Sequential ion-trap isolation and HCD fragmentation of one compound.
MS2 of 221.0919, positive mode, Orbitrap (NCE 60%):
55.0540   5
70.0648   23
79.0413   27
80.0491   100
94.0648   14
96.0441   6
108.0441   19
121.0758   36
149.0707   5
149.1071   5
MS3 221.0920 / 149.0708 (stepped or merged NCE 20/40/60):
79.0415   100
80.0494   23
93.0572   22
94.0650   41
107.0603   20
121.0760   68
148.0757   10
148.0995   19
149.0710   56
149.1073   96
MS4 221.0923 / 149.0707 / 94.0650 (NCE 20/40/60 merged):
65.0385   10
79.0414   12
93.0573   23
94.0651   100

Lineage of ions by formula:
C11H13N2O3+, minus C3H4O2 gives C8H9N2O+, minus C2HNO gives C6H8N+
{"adduct": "[M+H]+", "formula": "C11H12N2O3", "smiles": "O=C(O)C1CCCN1C(=O)c1ccncc1"}
